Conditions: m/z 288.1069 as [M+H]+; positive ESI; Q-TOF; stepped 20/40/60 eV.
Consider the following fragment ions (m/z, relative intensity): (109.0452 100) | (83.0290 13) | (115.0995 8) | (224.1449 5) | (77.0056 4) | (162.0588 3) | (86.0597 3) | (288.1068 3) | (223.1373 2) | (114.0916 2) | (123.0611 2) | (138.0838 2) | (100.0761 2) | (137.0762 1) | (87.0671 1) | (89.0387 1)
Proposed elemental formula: C13H18FNO3S. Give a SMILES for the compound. CCCNC(=O)C(C)S(=O)(=O)Cc1cccc(F)c1.
